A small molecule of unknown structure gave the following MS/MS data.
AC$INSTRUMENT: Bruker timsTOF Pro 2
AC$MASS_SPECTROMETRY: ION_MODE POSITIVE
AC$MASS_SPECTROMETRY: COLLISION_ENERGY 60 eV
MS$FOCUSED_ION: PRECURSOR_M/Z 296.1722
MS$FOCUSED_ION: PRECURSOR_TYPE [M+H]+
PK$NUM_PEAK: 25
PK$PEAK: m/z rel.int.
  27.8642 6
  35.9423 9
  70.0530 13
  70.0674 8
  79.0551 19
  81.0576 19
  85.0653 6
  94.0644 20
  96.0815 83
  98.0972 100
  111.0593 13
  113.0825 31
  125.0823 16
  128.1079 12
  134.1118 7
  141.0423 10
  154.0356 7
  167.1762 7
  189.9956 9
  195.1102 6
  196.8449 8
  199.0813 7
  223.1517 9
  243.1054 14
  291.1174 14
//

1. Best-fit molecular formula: C13H21N5O3
2. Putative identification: N-(1,5-dimethyl-1H-1,2,4-triazol-3-yl)-2-(3-methoxy-2-oxoazepan-1-yl)acetamide
3. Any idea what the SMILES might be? COC1CCCCN(CC(=O)Nc2nc(C)n(C)n2)C1=O
